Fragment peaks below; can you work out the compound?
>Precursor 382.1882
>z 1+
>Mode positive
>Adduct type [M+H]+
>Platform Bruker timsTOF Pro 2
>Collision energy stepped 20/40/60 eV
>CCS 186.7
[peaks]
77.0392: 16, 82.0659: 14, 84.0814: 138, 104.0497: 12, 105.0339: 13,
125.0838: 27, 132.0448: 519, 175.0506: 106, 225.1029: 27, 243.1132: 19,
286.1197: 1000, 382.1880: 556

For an [M+H]+ ion, the uncharged species has mass 382.1882 - 1.0073 = 381.1809 Da.
60 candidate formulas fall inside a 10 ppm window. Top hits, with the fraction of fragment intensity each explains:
C17H24FN5O4 -0.8 ppm, 100%
C18H28N3O4P -2.1 ppm, 99%
C20H23N5O3 +2.2 ppm, 100%
C15H24ClN9O +4.4 ppm, 99%
C14H24N9O2P +4.9 ppm, 100%
Tied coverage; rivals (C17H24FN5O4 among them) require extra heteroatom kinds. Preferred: C20H23N5O3, +2.2 ppm, RDBE 12.
MS2 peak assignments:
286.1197 C15H16N3O3+, loss of C5H8N2
175.0506 C9H7N2O2+, loss of C11H17N3O
84.0814 C5H10N+, loss of C15H14N4O3
Annotation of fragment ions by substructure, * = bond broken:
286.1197 *CC1CCCN1C(=O)Cn1c(=O)[nH]c(=O)c2ccccc21
175.0506 *Cn1c(=O)[nH]c(=O)c2ccccc21
84.0814 *CC1CCCN1*
Hence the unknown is C1CCC(Cn2ccnc2CC)N1C(=O)Cn1c(=O)[nH]c(=O)c2ccccc21, corresponding to C20H23N5O3.
